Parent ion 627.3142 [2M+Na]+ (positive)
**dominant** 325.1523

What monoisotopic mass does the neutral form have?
302.1630
Empirical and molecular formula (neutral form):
C17H22N2O3
Composition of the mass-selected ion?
C34H44N4NaO6+
Fragmentation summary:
325.1523 C17H22N2NaO3+
Instrument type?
Bruker timsTOF Pro 2
Energy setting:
40 eV
Collision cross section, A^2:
237.6
